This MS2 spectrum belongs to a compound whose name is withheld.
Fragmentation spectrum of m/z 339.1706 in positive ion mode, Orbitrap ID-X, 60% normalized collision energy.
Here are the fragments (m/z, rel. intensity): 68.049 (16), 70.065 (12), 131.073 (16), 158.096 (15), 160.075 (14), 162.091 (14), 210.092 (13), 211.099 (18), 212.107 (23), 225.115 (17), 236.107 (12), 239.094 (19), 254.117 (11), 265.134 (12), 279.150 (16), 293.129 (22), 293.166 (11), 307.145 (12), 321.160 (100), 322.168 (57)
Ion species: [M+H]+
Suggest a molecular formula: C20H22N2O3
What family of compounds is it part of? Organoheterocyclic compounds / Quinolizines
Report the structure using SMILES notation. COc1ccc2c(c1)N1C(=O)CC34C=CC[N+]5([O-])CCC2C(CC3)C145
